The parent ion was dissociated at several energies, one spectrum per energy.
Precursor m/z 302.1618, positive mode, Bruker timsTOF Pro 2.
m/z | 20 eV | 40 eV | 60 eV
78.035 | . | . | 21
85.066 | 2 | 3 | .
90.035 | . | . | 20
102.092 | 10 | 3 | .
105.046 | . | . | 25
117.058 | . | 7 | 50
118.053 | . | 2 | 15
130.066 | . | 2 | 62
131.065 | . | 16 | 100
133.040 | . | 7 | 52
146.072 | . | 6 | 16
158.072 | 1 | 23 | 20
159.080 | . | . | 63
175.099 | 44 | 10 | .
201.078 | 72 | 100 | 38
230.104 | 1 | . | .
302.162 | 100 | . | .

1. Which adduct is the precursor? [M+H]+
2. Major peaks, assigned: 201.078 C10H9N4O+; 175.099 C9H11N4+; 158.072 C9H8N3+; 146.072 C8H8N3+; 133.040 C7H5N2O+; 118.053 C7H6N2+; 105.046 C6H5N2+; 90.035 C6H4N+
3. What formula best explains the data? C15H19N5O2
4. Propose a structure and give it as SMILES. O=C(NCc1ccnc(-n2cccn2)c1)NCC1CCOC1
